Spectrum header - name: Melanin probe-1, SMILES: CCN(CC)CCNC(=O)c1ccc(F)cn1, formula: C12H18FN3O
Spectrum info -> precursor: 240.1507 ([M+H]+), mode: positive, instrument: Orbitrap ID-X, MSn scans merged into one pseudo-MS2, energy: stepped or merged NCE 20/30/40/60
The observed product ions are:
strong (>30%): 114.0350 123.0353 [C6H4FN2+] 167.0617 [C8H8FN2O+]
medium (5-30%): 45.0336 76.0182 [C5H2N+] 96.0245 [C5H3FN+] 142.0300 240.1513 [C12H19FN3O+]
weak (<5%): 51.0230 [C4H3+] 74.0964 [C4H12N+] 100.1121 [C6H14N+] 124.0194 [C6H3FNO+]
